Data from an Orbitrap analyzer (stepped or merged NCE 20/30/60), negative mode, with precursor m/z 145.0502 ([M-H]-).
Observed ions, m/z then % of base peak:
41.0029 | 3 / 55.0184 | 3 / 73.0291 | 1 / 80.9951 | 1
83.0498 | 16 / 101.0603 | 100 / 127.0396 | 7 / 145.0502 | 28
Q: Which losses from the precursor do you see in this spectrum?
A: H2O (water) to 127.0396; CO2 (carbon dioxide) to 101.0603
Q: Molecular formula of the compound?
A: C6H10O4
Q: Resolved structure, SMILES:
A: CC(CCC(=O)O)C(=O)O
Q: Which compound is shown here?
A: 2-METHYLGLUTARIC ACID
